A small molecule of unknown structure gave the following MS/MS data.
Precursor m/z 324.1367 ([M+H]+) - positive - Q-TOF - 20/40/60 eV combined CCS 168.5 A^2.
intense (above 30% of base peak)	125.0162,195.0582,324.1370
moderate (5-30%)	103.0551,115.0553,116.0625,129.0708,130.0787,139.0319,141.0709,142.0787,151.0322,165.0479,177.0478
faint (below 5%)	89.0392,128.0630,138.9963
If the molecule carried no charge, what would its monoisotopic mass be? 323.1288. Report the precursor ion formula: C17H23ClNO3+. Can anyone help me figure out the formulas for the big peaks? 195.0582 C11H12ClO+; 151.0322 C9H8Cl+; 142.0787 C11H10+; 139.0319 C8H8Cl+; 125.0162 C7H6Cl+. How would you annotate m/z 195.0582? C11H12ClO+. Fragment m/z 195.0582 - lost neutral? C6H11NO2. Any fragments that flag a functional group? 125.0162 = chlorobenzyl. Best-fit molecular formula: C17H22ClNO3. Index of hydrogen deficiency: 7. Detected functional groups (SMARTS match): amide; benzene ring; aryl chloride. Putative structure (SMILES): CCOC1CN(C(=O)C2(c3ccccc3Cl)CCOCC2)C1.
